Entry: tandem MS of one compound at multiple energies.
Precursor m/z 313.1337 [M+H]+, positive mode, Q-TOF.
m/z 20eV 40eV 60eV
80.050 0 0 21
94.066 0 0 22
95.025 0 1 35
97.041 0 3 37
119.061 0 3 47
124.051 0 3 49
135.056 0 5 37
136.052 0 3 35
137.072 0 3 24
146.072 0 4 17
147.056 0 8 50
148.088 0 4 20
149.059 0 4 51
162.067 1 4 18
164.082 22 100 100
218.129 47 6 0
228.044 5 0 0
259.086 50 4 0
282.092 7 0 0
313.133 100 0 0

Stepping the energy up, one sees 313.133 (C13H21N4O3S+) lose its lead to 164.082 (C8H10N3O+).
Question: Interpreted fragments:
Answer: 259.086 C9H15N4O3S+; 218.129 C12H16N3O+; 164.082 C8H10N3O+; 162.067 C8H8N3O+; 148.088 C8H10N3+; 147.056 C8H7N2O+; 146.072 C8H8N3+; 137.072 C7H9N2O+
Question: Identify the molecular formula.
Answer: C13H20N4O3S
Question: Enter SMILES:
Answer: C1CCC1Oc1nccnc1N1CCC(S(=O)(=O)NC)C1
